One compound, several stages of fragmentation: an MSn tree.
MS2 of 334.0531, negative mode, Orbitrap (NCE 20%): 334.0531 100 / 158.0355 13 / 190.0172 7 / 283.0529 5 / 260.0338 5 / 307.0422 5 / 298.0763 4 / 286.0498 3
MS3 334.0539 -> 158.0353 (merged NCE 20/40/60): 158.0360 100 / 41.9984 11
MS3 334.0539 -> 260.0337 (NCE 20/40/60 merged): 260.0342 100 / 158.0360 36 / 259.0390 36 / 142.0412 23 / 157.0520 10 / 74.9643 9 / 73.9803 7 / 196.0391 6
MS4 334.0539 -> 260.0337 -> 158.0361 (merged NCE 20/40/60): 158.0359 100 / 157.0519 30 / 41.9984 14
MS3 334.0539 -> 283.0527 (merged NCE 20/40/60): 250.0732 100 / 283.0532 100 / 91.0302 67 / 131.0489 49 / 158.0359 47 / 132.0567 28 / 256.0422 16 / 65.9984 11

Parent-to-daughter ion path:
C14H13ClN5OS- -(C3H6S)-> C11H7ClN5O-
C14H13ClN5OS- -(CH4Cl)-> C13H9N5OS-
{"adduct": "[M-H]-", "formula": "C14H14ClN5OS", "smiles": "CSCCNc1cnn(-c2nc3ccccc3[nH]2)c(=O)c1Cl"}
